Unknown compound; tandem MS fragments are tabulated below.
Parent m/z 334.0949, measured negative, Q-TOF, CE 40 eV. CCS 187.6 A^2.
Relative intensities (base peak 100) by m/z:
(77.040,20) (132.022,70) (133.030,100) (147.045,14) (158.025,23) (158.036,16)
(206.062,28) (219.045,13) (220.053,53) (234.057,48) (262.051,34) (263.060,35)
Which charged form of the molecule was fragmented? [M-H]-. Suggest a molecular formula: C17H13N5O3. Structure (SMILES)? COc1cccc2cc(C(=O)Nc3cccc(-c4nnn[nH]4)c3)oc12. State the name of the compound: 7-methoxy-N-[3-(1H-1,2,3,4-tetrazol-5-yl)phenyl]-1-benzofuran-2-carboxamide.
